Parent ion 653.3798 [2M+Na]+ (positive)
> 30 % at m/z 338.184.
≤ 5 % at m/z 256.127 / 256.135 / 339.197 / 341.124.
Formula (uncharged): C18H25N3O2. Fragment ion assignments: 338.184 C18H25N3NaO2+. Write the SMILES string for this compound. COc1ccc(CC(C)N(C)C(=O)CCn2cc(C)cn2)cc1. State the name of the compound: N-[1-(4-methoxyphenyl)propan-2-yl]-N-methyl-3-(4-methyl-1H-pyrazol-1-yl)propanamide. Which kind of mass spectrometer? Bruker timsTOF Pro 2. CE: 40 eV. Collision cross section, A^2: 249.1.
